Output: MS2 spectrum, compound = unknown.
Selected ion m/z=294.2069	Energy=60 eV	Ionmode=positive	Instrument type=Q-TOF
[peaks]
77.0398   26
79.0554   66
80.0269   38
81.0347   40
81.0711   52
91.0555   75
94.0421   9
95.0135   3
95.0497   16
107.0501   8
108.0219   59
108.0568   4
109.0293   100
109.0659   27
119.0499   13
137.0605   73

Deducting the [M+H]+ adduct from the precursor gives 294.2069 - 1.0073 = 293.1996 Da.
My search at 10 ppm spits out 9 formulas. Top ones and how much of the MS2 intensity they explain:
C17H27NO3 +1.8 ppm, 100%
C12H28ClN5O +4.7 ppm, 46%
C11H28N5O2P +5.3 ppm, 26%
C15H24FN5 -6.7 ppm, 41%
C10H24FN7O2 +7.1 ppm, 30%
Fragment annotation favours C17H27NO3, with a +1.8 ppm error and RDBE of 5.
The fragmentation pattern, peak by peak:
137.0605 C8H9O2+, loss of C9H19NO
109.0293 C6H5O2+, loss of C11H23NO
108.0219 C6H4O2+, loss of C11H24NO
91.0555 C7H7+, loss of C10H21NO3
81.0711 C6H9+, loss of C11H19NO3
81.0347 C5H5O+, loss of C12H23NO2
79.0554 C6H7+, loss of C11H21NO3
Fragments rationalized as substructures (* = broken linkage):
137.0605 *C(=O)c1ccoc1CCC
109.0293 *Cc1occc1C(*)=O
108.0219 *Cc1occc1C(*)=O
81.0347 *Cc1occc1*
Match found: C17H27NO3 / CCCc1occc1C(=O)N1CCCC(CO)(C(C)C)C1
